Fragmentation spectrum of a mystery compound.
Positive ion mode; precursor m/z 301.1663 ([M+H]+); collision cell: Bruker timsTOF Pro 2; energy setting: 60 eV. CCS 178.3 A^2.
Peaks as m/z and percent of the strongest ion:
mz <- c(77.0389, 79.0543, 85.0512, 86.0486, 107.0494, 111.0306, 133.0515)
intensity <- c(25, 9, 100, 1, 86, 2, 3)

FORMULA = C16H20N4O2
SMILES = O=C(Cc1cccc(O)c1)Nc1ncn(C2CCCCC2)n1
